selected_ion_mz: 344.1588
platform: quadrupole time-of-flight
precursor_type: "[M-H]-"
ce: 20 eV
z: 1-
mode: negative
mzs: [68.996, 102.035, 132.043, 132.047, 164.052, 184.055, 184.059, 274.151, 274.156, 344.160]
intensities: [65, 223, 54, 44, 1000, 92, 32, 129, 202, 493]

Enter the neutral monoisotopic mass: 345.1664
Formulas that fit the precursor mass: C16H22F3N3O2 (-1.0 ppm), C11H23ClF3N7 (+1.5 ppm), C12H29FN3O3PS (+2.7 ppm), C11H25F2N5O3S (+4.2 ppm), C15H28N3O2PS (+6.1 ppm); 42 CHNOPSFCl formulas within 10 ppm
Predicted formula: C16H22F3N3O2
Give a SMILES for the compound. COc1ccc(C(NC(=O)NC2CCN(C)CC2)C(F)(F)F)cc1
